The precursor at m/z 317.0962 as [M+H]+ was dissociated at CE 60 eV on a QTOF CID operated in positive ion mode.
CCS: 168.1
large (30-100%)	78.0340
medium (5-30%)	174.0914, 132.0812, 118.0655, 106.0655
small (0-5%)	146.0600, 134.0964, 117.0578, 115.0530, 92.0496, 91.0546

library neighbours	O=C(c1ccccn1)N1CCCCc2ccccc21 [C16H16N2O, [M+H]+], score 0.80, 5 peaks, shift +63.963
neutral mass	316.0882
candidate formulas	C11H19F2O6P (+0.6 ppm), C16H13F5O (+0.8 ppm), C16H16N2O3S (+2.4 ppm), C17H9FN6 (+5.2 ppm), C10H21ClN2O5S (+9.3 ppm); 66 CHNOPSFCl formulas within 10 ppm
formula	C16H16N2O3S
smiles	S(=O)(=O)(CC(=O)N1CCCc2ccccc21)c1ccccn1
name	2-(pyridine-2-sulfonyl)-1-(1,2,3,4-tetrahydroquinolin-1-yl)ethan-1-one
